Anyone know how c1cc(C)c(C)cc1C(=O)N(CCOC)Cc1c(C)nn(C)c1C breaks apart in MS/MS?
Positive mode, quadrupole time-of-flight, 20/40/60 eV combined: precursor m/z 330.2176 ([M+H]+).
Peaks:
**intense** 123.092	133.066
**moderate** 105.070	330.218
**faint** 79.055	220.134
